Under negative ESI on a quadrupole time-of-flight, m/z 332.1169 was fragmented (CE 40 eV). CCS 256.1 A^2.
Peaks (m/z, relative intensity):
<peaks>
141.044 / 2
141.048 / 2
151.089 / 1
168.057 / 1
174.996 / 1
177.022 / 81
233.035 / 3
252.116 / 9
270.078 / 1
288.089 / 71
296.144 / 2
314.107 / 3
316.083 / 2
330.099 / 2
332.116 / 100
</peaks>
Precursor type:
[M-H]-
What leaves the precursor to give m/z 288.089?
C2H4O
Composition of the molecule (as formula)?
C17H20ClN3O2
Compute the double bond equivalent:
9
Report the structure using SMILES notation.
CC(O)C1CCN(C(=O)c2cc(-c3ccccc3Cl)[nH]n2)CC1
